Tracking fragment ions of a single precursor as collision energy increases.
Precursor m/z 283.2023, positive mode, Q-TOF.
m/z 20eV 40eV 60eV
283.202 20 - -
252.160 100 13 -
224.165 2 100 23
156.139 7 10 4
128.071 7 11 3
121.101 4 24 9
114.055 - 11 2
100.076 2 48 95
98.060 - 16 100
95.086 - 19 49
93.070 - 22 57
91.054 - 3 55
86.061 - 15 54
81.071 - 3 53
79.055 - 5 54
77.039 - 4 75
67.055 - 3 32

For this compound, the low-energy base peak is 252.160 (C14H22NO3+) and the high-energy base peak is 98.060 (C5H8NO+).
- What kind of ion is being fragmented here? [M+H]+
- Interpreted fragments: 252.160 C14H22NO3+, 224.165 C13H22NO2+, 156.139 C9H18NO+, 128.071 C6H10NO2+, 121.101 C9H13+, 114.055 C5H8NO2+, 100.076 C5H10NO+, 98.060 C5H8NO+
- MolecularFormula: C15H26N2O3
- Which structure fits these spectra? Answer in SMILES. CNC(=O)CCCC(=O)N1CCC2(CCOCC2)C1C
